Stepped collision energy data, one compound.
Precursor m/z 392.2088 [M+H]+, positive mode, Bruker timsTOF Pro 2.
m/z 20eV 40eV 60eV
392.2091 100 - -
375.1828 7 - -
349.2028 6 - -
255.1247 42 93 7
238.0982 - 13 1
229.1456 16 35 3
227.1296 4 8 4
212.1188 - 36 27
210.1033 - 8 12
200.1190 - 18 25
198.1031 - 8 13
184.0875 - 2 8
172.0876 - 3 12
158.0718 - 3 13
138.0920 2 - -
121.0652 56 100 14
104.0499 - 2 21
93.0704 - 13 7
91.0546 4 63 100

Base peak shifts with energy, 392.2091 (C22H26N5O2+) first, then 91.0546 (C7H7+) at the top of the ramp.
Fragments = 255.1247 C14H15N4O+, 238.0982 C14H12N3O+, 229.1456 C13H17N4+, 212.1188 C13H14N3+, 210.1033 C13H12N3+, 200.1190 C12H14N3+, 198.1031 C12H12N3+, 172.0876 C10H10N3+
Formula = C22H25N5O2
Smiles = c1ccccc1-c1nc(C2CCCN(C(=O)NCc3ccccc3OC)C2)n[nH]1
